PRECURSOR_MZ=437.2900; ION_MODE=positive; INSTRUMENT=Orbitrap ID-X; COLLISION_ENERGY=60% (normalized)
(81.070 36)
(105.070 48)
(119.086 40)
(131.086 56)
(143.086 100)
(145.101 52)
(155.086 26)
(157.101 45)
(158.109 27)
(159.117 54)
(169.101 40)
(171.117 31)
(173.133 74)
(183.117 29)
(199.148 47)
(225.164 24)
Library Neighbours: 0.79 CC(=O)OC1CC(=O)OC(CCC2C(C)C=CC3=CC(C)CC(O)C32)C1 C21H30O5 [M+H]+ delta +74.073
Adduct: [M+H]+
Candidate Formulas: C25H40O6 (+0.5 ppm), C21H37ClN8 (-0.6 ppm), C13H35F3N10O3 (-4.2 ppm); 27 CHNOPSFCl formulas within 5 ppm
Formula: C25H40O6
Fragments: 173.133 C13H17+, 143.086 C11H11+, 131.086 C10H11+
Groups: carboxylic acid; ester; alcohol
Smiles: C(=O)(O)CC(O)CC(O)CCC1C(C)C=CC2=CC(C)CC(OC(=O)C(C)(C)CC)C21
Name: Simvastatin acid
